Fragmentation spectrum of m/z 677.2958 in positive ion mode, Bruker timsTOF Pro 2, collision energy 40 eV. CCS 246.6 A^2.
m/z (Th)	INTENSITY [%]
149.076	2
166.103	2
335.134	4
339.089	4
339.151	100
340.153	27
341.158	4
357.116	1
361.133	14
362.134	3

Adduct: [2M+H]+
Formula: C20H19FN2O2
Fragments: 339.151 C20H20FN2O2+
Smiles: O=C1Nc2ccccc2C1CC(=O)N1CCCC1c1ccc(F)cc1
Name: 3-{2-[2-(4-fluorophenyl)pyrrolidin-1-yl]-2-oxoethyl}-2,3-dihydro-1H-indol-2-one
